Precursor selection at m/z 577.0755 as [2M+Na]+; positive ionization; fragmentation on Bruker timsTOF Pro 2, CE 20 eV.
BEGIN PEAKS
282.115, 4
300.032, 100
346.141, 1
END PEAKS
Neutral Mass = 277.0420
Formula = C10H12FNO5S
